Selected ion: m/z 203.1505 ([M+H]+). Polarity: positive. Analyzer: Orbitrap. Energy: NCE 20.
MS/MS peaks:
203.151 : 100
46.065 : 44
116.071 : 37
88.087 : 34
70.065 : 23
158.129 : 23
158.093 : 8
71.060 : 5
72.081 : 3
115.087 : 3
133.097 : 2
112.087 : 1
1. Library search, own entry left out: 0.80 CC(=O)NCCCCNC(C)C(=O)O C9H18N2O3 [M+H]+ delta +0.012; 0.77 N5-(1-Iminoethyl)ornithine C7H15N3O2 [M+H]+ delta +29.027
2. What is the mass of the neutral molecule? 202.1430
3. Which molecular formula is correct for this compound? C8H18N4O2
4. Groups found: carboxylic acid; primary amine; guanidine
5. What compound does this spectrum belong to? (2S)-2-amino-5-[(N,N-dimethylcarbamimidoyl)amino]pentanoic acid
6. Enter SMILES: CN(C)C(N)=NCCCC(N)C(=O)O
7. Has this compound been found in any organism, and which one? Vicia faba, Caenorhabditis elegans
